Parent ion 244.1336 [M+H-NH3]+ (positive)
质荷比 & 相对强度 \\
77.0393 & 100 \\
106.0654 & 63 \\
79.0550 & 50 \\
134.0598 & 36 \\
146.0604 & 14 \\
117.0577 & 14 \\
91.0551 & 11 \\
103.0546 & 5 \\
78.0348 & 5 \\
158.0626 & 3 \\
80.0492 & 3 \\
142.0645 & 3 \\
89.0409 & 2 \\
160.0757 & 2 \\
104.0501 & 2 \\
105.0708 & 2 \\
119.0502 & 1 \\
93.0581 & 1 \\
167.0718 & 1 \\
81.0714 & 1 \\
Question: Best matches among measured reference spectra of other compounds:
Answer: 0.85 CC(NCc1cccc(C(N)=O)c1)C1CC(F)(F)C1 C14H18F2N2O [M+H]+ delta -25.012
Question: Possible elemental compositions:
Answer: C15H20N2O2 (+1.5 ppm), C14H25ClO2 (-5.5 ppm), C10H20F4N2O (+6.5 ppm); 8 CHNOPSFCl formulas within 10 ppm
Question: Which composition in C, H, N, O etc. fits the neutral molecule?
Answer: C15H20N2O2
Question: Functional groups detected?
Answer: amide; benzene ring
Question: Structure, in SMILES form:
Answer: Cc1cccc(NC(=O)C2CC(C)(C)C2)c1C(N)=O
Question: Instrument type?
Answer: Bruker timsTOF Pro 2
Question: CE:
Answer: 60 eV
Question: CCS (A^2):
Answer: 158.4
